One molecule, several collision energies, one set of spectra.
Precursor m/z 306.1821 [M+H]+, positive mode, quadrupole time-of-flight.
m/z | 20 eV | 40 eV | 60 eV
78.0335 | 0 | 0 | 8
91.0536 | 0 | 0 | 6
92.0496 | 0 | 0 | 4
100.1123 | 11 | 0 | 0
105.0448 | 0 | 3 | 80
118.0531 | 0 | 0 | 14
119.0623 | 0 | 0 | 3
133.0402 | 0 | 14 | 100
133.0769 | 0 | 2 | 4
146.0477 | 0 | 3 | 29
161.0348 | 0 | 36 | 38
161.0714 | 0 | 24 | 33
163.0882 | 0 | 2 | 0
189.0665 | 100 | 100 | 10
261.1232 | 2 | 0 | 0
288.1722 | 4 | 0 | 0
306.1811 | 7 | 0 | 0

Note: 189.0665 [C10H9N2O2+] is the top peak at low CE, replaced by 133.0402 [C7H5N2O+] once the energy is high.
Major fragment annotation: 189.0665 C10H9N2O2+; 161.0714 C9H9N2O+; 161.0348 C8H5N2O2+; 146.0477 C8H6N2O+; 133.0402 C7H5N2O+; 118.0531 C7H6N2+; 105.0448 C6H5N2+; 100.1123 C6H14N+. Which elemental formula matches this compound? C16H23N3O3. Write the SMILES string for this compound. CCC(O)CN(CC)C(=O)c1ccc2c(c1)[nH]c(=O)n2CC. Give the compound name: N,1-diethyl-N-(2-hydroxybutyl)-2-oxo-2,3-dihydro-1H-1,3-benzodiazole-5-carboxamide.
